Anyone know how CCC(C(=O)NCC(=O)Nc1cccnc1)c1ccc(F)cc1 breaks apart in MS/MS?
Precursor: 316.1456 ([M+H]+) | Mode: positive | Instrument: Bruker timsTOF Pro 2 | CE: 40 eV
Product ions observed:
    ProductMz    norm. int.
       95.061            28
      107.061            19
      109.046           100
      135.056             2
      137.077            20
      152.082            15
      166.104             2
CCS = 176.8
